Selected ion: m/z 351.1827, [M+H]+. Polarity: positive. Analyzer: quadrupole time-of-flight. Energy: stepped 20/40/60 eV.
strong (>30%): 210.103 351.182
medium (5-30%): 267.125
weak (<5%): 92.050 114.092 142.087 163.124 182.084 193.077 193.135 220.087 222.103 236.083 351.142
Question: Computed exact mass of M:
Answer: 350.1743
Question: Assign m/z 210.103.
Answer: C13H12N3+
Question: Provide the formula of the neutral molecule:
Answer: C20H22N4O2
Question: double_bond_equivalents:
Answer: 12
Question: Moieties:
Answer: amide, benzene ring, imidazole
Question: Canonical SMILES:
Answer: n1c(-c2cccc(NC(=O)CNC(=O)C(C)(C)C)c2)[nH]c2ccccc12
